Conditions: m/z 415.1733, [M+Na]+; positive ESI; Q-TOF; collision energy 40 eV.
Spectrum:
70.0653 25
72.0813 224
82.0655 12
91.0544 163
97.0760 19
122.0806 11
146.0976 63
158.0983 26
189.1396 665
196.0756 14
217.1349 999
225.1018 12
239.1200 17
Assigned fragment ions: 217.1349 C13H17N2O+; 189.1396 C12H17N2+; 146.0976 C10H12N+; 91.0544 C7H7+; 72.0813 C4H10N+. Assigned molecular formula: C22H24N4O3. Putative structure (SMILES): COc1ccc(-c2nc(CN(C)C3CCN(Cc4ccccc4)C3=O)no2)cc1. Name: 1-benzyl-3-({[5-(4-methoxyphenyl)-1,2,4-oxadiazol-3-yl]methyl}(methyl)amino)pyrrolidin-2-one.
